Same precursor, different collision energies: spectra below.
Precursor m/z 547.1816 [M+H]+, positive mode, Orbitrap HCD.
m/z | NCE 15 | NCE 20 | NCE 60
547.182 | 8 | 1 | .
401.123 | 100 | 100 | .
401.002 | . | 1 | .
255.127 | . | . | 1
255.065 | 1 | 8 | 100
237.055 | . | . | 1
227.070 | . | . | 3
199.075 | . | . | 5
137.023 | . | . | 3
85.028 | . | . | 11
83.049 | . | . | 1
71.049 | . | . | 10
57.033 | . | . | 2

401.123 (C21H21O8+) rules the low-energy spectrum, and 255.065 (C15H11O4+) rules the high-energy one.
1. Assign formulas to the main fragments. 401.123 C21H21O8+, 255.065 C15H11O4+, 85.028 C4H5O2+, 71.049 C4H7O+
2. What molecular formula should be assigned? C27H30O12
3. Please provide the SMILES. CC1OC(Oc2ccc(-c3coc4cc(OC5OC(C)C(O)C(O)C5O)ccc4c3=O)cc2)C(O)C(O)C1O
